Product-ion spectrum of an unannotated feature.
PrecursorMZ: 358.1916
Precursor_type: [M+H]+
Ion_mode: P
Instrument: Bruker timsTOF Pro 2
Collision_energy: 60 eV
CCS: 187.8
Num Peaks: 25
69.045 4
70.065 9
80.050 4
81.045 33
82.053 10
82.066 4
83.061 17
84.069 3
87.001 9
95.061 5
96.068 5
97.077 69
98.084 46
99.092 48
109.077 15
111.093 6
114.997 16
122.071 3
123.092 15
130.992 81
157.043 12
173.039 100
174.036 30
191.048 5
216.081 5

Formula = C15H27N5O3S
Smiles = CC(C)NC(=O)CN1CCN(S(=O)(=O)c2cn(C(C)C)cn2)CC1
Name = N-(propan-2-yl)-2-(4-{[1-(propan-2-yl)-1H-imidazol-4-yl]sulfonyl}piperazin-1-yl)acetamide
